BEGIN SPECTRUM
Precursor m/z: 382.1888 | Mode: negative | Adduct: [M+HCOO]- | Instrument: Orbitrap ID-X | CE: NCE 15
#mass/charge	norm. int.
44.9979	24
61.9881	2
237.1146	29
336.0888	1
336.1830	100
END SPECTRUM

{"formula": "C19H23N5O", "fragments": "336.1830 C19H22N5O-, 237.1146 C14H13N4-", "neutral_losses": "CH2O2 (formic acid from the adduct) to 336.1830", "smiles": "CCCCNC(=O)Cc1c(C)nc2nc(-c3ccccc3)nn2c1C", "name": "N-BUTYL-2-{5,7-DIMETHYL-2-PHENYL-[1,2,4]TRIAZOLO[1,5-A]PYRIMIDIN-6-YL}ACETAMIDE"}
